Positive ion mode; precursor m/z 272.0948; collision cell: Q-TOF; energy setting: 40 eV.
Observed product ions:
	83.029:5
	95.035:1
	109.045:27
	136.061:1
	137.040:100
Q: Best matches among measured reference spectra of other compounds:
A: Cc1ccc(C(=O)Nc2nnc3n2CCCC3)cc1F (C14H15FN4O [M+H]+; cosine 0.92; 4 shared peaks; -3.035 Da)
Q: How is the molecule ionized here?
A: [M+H]+
Q: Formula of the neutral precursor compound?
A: C13H10FN5O
Q: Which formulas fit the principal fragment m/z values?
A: 137.040 C8H6FO+; 109.045 C7H6F+
Q: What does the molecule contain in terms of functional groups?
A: amide; benzene ring; pyrimidine; aryl fluoride
Q: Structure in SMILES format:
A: Cc1ccc(C(=O)Nc2ccnc3ncnn23)c(F)c1
